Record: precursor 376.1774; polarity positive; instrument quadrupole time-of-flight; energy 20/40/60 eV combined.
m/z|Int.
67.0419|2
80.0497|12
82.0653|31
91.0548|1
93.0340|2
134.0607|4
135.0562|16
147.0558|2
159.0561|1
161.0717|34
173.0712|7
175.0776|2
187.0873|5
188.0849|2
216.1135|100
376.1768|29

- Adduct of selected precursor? [M+H]+
- What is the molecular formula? C21H21N5O2
- What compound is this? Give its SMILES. Cc1ccc(-c2noc(CN3CCN(c4nc5ccccc5o4)CC3)n2)cc1
